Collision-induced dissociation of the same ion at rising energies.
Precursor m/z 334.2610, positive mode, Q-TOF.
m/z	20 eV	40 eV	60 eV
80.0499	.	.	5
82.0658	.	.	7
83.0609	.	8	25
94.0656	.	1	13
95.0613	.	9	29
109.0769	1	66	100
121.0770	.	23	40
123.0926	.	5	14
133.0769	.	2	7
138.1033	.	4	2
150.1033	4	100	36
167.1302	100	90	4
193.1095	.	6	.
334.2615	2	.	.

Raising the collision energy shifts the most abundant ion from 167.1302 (C8H15N4+) to 109.0769 (C6H9N2+).
Question: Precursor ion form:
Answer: [M+H]+
Question: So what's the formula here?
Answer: C18H31N5O
Question: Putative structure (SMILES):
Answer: N1(C(=O)NC2CCC(C)(CC)CC2)CC(N)C(c2cn(C)cn2)C1
